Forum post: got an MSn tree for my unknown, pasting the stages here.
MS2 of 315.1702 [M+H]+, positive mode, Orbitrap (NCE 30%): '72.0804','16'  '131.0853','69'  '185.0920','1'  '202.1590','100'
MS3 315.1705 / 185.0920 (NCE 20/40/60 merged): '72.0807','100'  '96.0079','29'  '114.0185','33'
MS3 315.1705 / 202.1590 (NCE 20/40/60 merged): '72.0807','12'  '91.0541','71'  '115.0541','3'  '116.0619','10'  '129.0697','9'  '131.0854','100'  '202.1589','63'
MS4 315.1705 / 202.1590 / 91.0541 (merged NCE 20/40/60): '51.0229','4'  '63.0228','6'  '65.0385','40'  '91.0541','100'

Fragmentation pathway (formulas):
C18H23N2O3+, minus C10H10 gives C8H13N2O3+
C18H23N2O3+, minus C4H3NO3 gives C14H20N+, minus C7H13N gives C7H7+
Top-ranked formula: C18H22N2O3
Molecular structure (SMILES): CCCN(Cc1nc(C(=O)O)co1)C1CCc2ccccc2C1
